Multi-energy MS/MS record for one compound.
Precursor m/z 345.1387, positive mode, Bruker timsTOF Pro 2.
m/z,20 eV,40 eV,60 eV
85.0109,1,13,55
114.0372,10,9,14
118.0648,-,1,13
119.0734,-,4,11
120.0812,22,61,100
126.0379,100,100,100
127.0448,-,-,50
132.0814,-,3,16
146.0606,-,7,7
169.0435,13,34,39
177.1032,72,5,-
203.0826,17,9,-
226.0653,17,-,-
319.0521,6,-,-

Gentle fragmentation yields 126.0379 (C6H8NS+) as the main ion, while stronger fragmentation makes 120.0812 (C8H10N+) the main ion.
Adduct	[M+H]+
Fragments	203.0826 C11H11N2O2+, 177.1032 C10H13N2O+, 169.0435 C7H9N2OS+, 132.0814 C9H10N+, 127.0448 C6H9NS+, 126.0379 C6H8NS+, 120.0812 C8H10N+, 119.0734 C8H9N+
Formula	C17H20N4O2S
Smiles	Cc1nc(C)c(CNC(=O)NCC(=O)N2CCc3ccccc32)s1
Name	1-[2-(2,3-dihydro-1H-indol-1-yl)-2-oxoethyl]-3-[(2,4-dimethyl-1,3-thiazol-5-yl)methyl]urea
